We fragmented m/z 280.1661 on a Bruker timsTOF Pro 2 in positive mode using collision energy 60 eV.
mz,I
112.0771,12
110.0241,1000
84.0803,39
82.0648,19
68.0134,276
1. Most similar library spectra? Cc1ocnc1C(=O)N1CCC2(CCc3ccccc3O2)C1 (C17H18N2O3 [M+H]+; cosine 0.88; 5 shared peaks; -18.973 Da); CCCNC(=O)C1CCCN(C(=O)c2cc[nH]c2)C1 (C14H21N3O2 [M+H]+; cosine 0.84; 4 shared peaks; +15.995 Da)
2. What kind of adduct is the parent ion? [M+H]+
3. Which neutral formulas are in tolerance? C14H21N3O3 (+1.9 ppm), C12H23F2N3S (+2.7 ppm), C13H26ClNO3 (-4.6 ppm), C14H24ClF2N (+8.2 ppm); 10 CHNOPSFCl formulas within 10 ppm
4. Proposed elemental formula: C14H21N3O3
5. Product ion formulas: 110.0241 C5H4NO2+, 84.0803 C5H10N+, 68.0134 C3H2NO+
6. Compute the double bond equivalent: 6
7. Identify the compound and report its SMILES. o1cnc(C(=O)N2CCCC(C(=O)NCCC)C2)c1C
